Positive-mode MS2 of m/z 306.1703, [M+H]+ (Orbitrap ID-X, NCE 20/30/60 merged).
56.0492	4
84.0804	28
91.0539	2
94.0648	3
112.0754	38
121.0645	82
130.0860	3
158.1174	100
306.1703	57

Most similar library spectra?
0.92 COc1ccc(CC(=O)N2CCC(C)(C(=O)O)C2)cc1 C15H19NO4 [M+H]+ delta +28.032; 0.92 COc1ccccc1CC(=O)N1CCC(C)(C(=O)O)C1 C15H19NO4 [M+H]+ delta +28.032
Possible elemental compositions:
C17H23NO4 (+1.0 ppm), C10H23N7O2S (-1.2 ppm), C10H20F5N5 (-2.8 ppm), C18H19N5 (-3.3 ppm); 8 CHNOPSFCl formulas within 5 ppm
Formula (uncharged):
C17H23NO4
Product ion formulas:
158.1174 C8H16NO2+, 121.0645 C8H9O+, 112.0754 C6H10NO+, 84.0804 C5H10N+, 56.0492 C3H6N+
In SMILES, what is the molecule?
C(=O)(Cc1ccc(OC)cc1)N1CCC(C(=O)OCC)CC1
